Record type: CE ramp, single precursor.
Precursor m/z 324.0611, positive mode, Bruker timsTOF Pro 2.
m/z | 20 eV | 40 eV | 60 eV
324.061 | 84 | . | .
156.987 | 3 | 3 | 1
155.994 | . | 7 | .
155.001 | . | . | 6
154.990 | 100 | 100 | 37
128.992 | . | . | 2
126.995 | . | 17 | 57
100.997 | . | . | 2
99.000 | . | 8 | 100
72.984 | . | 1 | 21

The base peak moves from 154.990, C7H4ClO2+, at the lowest energy to 99.000, C5H4Cl+, at the highest.
Adduct	[M+H]+
Fragments	154.990 C7H4ClO2+, 126.995 C6H4ClO+, 99.000 C5H4Cl+
Formula	C13H13ClF3NO3
Smiles	O=C(c1cc(O)ccc1Cl)N1CCCC(O)(C(F)(F)F)C1
